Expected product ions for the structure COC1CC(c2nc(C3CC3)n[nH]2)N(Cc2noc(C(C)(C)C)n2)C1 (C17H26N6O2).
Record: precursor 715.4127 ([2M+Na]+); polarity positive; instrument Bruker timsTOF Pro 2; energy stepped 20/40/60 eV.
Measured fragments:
86.0604 (2), 112.0759 (3), 221.1407 (35), 369.2015 (100)
Ion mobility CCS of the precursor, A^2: 265.5
